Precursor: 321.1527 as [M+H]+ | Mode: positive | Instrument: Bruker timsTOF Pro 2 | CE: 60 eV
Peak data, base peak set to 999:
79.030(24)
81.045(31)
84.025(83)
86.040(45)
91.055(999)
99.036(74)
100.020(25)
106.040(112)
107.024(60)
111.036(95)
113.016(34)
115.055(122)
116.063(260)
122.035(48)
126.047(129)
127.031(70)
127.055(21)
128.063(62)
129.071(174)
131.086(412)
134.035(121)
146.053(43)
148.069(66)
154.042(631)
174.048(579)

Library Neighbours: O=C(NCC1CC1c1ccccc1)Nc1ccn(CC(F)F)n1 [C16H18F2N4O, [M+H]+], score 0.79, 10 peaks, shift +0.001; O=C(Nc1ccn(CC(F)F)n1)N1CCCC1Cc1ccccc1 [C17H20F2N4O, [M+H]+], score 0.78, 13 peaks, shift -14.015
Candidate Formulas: C15H25FO4S (-1.0 ppm), C16H18F2N4O (+1.7 ppm), C13H19F3N4O2 (-1.8 ppm), C10H23ClF2N4O3 (+8.6 ppm); 36 CHNOPSFCl formulas within 10 ppm
Formula: C16H18F2N4O
Precursor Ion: C16H19F2N4O+
Fragments: 174.048 C6H6F2N3O+; 154.042 C6H5FN3O+; 148.069 C5H8F2N3+; 134.035 C6H4N3O+; 122.035 C5H4N3O+; 107.024 C5H3N2O+; 106.040 C5H4N3+; 91.055 C7H7+
Diagnostic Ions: 91.055 = benzyl/tropylium
Smiles: CC1(NC(=O)Nc2ccn(CC(F)F)n2)Cc2ccccc2C1
Name: 1-[1-(2,2-difluoroethyl)-1H-pyrazol-3-yl]-3-(2-methyl-2,3-dihydro-1H-inden-2-yl)urea
